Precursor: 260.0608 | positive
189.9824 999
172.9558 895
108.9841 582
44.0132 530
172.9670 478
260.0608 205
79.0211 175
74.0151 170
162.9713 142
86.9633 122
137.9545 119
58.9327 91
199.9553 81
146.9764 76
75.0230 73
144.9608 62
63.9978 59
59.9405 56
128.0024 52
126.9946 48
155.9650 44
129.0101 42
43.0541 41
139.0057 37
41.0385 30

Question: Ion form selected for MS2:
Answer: [M+H]+
Question: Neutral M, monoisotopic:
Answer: 259.0531
Question: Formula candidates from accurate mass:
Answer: C7H12ClF2N3O3 (0.0 ppm), C8H10FN5O2S (-1.5 ppm), C12H15Cl2NO (+1.8 ppm), C8H16ClFNO3P (-2.0 ppm), C7H14FNO6S (+3.6 ppm); 15 CHNOPSFCl formulas within 5 ppm
Question: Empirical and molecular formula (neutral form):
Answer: C12H15Cl2NO
Question: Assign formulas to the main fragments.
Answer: 189.9824 C7H6Cl2NO+, 172.9558 C7H3Cl2O+, 108.9841 C6H2Cl+
Question: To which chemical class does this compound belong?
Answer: Benzenoids > Benzene and substituted derivatives > Benzoic acids and derivatives
Question: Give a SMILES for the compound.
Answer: CCCC(C)NC(=O)c1ccc(Cl)c(Cl)c1
Question: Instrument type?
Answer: Orbitrap ID-X, MSn scans merged into one pseudo-MS2
Question: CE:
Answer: NCE 20/30/40/60 merged
